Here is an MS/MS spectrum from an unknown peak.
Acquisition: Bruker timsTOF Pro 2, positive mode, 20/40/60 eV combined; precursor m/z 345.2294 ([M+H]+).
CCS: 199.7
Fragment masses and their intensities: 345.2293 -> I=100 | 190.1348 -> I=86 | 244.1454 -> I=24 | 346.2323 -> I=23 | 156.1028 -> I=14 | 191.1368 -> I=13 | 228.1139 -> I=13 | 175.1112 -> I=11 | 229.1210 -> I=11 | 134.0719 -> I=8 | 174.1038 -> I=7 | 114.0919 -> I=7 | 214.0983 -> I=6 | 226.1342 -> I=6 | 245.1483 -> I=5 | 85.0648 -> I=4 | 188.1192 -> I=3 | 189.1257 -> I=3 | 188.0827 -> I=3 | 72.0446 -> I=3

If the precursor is [M+H]+, then M = 345.2294 - 1.0073 = 344.2221 Da.
Filtering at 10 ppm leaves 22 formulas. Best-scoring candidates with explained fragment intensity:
C19H28N4O2 +2.6 ppm, 84%
C12H25FN10O +7.1 ppm, 80%
C17H27F3N4 +9.7 ppm, 79%
Discriminating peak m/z 156.1028: C19H28N4O2 explains as C8H14NO2+; C12H25FN10O has no candidate.
Fragment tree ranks C19H28N4O2 first (+2.6 ppm, RDBE 8).
Explaining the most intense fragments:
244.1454 C14H18N3O+, loss of C5H11NO
228.1139 C13H14N3O+, loss of C6H15NO
190.1348 C11H16N3+, loss of C8H13NO2
156.1028 C8H14NO2+, loss of C11H15N3
134.0719 C7H8N3+, loss of C12H21NO2
Fragments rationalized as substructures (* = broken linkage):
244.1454 *CCC(=O)Nc1ccc2[nH]c(C(C)(C)C)nc2c1
228.1139 *CC(=O)Nc1ccc2[nH]c(C(C)(C)C)nc2c1
190.1348 *Nc1ccc2[nH]c(C(C)(C)C)nc2c1
156.1028 *C(=O)CCNC(=O)C(C)(C)C
Our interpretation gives N-{2-[(2-tert-butyl-1H-1,3-benzodiazol-5-yl)carbamoyl]ethyl}-2,2-dimethylpropanamide (C19H28N4O2): CC(C)(C)C(=O)NCCC(=O)Nc1ccc2[nH]c(C(C)(C)C)nc2c1
